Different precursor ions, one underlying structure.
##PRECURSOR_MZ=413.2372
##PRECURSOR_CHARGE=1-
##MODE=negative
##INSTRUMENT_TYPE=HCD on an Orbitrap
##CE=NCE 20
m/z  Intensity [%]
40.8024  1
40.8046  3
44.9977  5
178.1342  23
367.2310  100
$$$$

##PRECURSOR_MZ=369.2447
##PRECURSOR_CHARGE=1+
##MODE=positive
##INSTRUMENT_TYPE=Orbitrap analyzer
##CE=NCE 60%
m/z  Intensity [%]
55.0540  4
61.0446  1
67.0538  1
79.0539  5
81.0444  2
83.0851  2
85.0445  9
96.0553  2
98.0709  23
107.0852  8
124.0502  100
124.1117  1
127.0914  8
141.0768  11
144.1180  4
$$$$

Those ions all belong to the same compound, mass 368.2390 from 413.2372 as [M+HCOO]-, 368.2374 from 369.2447 as [M+H]+.
formula	C19H30F2N4O
fragments	from the [M+H]+ precursor, 141.0768 C5H9N4O+, 127.0914 C8H12F+, 124.0502 C5H6N3O+, 98.0709 C4H8N3+, 85.0445 C5H6F+
smiles	c1(C)cn(C2CCCCC2)nc1NC(=O)NC(C)C1CCC(F)(F)CC1
